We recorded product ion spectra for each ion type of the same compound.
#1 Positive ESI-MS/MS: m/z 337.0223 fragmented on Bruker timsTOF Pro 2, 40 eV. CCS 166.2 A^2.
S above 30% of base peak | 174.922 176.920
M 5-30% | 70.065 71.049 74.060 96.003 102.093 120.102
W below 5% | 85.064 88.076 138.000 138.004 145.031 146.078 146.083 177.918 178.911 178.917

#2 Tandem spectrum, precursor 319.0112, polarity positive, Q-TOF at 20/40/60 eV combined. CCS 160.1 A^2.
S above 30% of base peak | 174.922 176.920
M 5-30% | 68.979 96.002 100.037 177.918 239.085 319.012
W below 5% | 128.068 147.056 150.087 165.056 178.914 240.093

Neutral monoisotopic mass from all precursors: 336.0150 from 337.0223 as [M+H]+; 336.0145 from 319.0112 as [M+H-H2O]+.
Formula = C11H17BrN2O3S
Fragments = from the [M+H]+ precursor, 174.922 C5H4BrS+, 120.102 C5H14NO2+, 96.003 C5H4S+, 74.060 C3H8NO+, 70.065 C4H8N+
Smiles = COCCC(CO)NC(=O)NCc1ccc(Br)s1
Name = 1-[(5-bromothiophen-2-yl)methyl]-3-(1-hydroxy-4-methoxybutan-2-yl)urea
